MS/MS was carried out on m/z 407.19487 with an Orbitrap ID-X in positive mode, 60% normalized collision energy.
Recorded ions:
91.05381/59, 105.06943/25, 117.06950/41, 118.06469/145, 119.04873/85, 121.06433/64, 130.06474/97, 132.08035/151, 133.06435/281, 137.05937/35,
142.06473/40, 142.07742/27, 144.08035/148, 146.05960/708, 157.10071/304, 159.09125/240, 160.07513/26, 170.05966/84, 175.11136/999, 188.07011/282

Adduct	[M+H]+
Formula	C24H26N2O4
Rdbe	13
Groups	carboxylic acid; amide; benzene ring; indole
Smiles	CC1(C)CCc2cc(CC(=O)NC(Cc3c[nH]c4ccccc34)C(=O)O)ccc2O1
